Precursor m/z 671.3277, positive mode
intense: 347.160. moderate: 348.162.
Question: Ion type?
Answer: [2M+Na]+
Question: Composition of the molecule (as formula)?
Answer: C17H20N6O
Question: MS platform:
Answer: Bruker timsTOF Pro 2
Question: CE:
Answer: 40 eV
Question: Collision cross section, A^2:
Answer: 275.4
